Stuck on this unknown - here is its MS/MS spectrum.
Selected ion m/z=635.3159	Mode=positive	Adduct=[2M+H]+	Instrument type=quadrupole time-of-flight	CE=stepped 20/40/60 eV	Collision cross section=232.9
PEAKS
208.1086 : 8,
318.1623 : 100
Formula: C17H20FN3O2
Smiles: COCc1nc(O)cc(N2CCCC2c2ccc(F)cc2C)n1
Name: 6-[2-(4-fluoro-2-methylphenyl)pyrrolidin-1-yl]-2-(methoxymethyl)pyrimidin-4-ol
